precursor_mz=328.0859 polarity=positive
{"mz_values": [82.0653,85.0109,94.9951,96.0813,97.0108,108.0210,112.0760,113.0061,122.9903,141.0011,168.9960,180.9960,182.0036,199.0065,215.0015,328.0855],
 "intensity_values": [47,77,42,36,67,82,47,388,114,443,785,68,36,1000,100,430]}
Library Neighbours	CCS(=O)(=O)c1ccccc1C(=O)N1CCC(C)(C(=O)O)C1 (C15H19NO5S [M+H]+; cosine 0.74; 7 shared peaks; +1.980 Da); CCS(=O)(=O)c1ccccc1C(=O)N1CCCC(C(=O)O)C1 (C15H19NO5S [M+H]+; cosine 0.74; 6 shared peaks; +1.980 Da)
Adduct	[M+H]+
Neutral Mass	327.0777
Formula	C14H17NO6S
Precursor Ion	C14H18NO6S+
Name	4-[cyclopropyl(oxetan-3-yl)sulfamoyl]-3-methoxybenzoic acid
Smiles	O=S(=O)(c1ccc(C(=O)O)cc1OC)N(C1CC1)C1COC1
Instrument	Bruker timsTOF Pro 2
Collision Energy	20/40/60 eV combined
